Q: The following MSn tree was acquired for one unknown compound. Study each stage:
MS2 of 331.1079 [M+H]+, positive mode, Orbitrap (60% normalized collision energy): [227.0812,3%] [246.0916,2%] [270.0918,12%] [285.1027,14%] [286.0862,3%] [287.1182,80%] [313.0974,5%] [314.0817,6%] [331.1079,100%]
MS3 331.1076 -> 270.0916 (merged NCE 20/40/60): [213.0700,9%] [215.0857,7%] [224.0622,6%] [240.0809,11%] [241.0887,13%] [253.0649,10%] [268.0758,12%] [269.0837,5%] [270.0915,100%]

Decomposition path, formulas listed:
C20H15N2O3+ -(CH3NO2)-> C19H12NO+
Q: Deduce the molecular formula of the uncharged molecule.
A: C20H14N2O3
Q: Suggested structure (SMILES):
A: N=c1ccc2c(-c3ccccc3C(=O)O)c3ccc(N)cc3oc-2c1
Q: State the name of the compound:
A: Rhodamine 110
